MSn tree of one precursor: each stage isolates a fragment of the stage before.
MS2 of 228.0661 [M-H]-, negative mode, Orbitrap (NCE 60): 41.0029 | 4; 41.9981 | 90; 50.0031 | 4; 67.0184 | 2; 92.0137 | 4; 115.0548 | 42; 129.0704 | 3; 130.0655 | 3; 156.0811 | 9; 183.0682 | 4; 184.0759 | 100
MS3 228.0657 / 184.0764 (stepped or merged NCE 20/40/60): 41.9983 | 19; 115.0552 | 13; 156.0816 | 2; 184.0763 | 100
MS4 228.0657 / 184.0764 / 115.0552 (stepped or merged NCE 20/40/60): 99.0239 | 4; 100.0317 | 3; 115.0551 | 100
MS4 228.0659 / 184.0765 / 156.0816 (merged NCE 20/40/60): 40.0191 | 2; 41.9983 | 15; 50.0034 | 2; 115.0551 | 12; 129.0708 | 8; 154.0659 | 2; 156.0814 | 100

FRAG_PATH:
C13H10NO3-, minus CO2 gives C12H10NO-, minus CO gives C11H10N-
Composition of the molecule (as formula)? C13H11NO3
Tentative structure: Cc1cccc(-c2ccc(C(=O)O)c(=O)[nH]2)c1
